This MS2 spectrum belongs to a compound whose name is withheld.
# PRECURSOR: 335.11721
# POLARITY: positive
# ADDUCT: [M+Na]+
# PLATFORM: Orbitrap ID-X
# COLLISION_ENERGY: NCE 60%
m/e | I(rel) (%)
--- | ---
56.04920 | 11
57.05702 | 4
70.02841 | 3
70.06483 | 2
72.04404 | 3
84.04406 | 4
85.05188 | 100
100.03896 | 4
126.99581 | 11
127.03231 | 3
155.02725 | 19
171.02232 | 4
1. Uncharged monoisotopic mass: 312.1274
2. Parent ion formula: C18H17FN2NaO2+
3. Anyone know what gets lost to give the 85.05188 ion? C14H10FNNaO
4. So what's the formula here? C18H17FN2O2
5. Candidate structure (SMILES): CC(=O)Nc1cccc(NC(=O)C2(c3ccc(F)cc3)CC2)c1
